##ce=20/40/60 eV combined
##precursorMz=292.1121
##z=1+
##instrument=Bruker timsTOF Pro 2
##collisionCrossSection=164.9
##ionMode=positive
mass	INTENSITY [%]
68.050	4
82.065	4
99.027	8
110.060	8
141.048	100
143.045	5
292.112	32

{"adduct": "[M+H]+", "neutral_mass": "291.1041", "precursor_ion": "C14H18N3O2S+", "fragments": "141.048 C6H9N2S+, 110.060 C6H8NO+, 68.050 C4H6N+", "formula": "C14H17N3O2S", "rdbe": "8", "groups": "amide; thiazole", "smiles": "Cc1noc(C)c1CCC(=O)Nc1nc2c(s1)CCC2"}
